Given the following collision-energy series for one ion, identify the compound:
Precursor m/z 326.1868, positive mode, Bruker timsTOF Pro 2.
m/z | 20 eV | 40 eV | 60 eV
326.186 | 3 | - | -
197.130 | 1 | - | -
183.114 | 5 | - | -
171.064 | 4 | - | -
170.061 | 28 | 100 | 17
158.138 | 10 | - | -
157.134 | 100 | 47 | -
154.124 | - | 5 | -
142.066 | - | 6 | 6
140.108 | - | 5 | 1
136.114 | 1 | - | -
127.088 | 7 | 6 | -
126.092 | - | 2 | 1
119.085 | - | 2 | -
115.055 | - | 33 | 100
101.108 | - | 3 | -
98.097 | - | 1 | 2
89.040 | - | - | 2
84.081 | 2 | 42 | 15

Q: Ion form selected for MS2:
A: [M+H]+
Q: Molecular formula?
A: C19H23N3O2
Q: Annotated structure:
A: CCC(=O)NC1CCN(C(=O)c2ccc(-c3ccccc3)[nH]2)CC1
